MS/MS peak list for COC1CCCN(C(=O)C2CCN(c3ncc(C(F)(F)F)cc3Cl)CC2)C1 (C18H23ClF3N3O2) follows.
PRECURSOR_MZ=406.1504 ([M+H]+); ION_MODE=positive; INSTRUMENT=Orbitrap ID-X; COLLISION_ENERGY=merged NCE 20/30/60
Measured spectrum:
209.0095 (100, C7H5ClF3N2+), 291.0510 (69, C12H11ClF3N2O+), 406.1505 (31, C18H24ClF3N3O2+), 84.0808 (27, C5H10N+), 116.1068 (24, C6H14NO+), 263.0559 (19, C11H11ClF3N2+), 235.0255 (17, C9H7ClF3N2+), 138.9945 (9), 67.0542 (6, C5H7+), 95.0492 (4, C6H7O+), 55.0543 (3, C4H7+), 273.0411 (3, C12H9ClF3N2+)
